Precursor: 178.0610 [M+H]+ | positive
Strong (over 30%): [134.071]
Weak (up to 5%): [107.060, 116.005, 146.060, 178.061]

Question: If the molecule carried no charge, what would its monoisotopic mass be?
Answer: 177.0538
Question: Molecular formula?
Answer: C8H7N3O2
Question: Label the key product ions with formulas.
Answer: 134.071 C7H8N3+
Question: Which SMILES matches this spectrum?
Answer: c12nc(C)cn1ccnc2C(=O)O
Question: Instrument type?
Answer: Orbitrap ID-X
Question: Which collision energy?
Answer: NCE 20%
